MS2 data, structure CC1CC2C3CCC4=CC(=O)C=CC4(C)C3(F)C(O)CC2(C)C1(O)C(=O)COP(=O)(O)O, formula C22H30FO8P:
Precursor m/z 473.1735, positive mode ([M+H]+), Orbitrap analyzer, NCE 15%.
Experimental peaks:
data <- data.frame(mz = c(147.0803, 161.0960, 185.0959, 187.0751, 227.1431, 235.1116, 237.1273, 277.1587, 291.1742, 295.1693, 297.1847, 301.1585, 307.1692, 309.1849, 319.1691, 325.1796, 327.1954, 337.1795, 355.1900, 435.1566),
  intensity = c(30.5, 21.6, 13.7, 20.5, 15.9, 13.0, 51.2, 22.9, 29.7, 16.7, 12.9, 25.6, 14.2, 67.8, 74.2, 18.1, 20.6, 100.0, 69.8, 52.3),
  ion = c("C10H11O+", "C11H13O+", "C13H13O+", "C12H11O2+", "C16H19O+", NA, "C17H17O+", "C20H21O+", NA, "C20H23O2+", "C20H25O2+", NA, "C21H23O2+", "C21H25O2+", "C22H23O2+", "C21H25O3+", "C21H27O3+", "C22H25O3+", "C22H27O4+", "C22H28O7P+"))
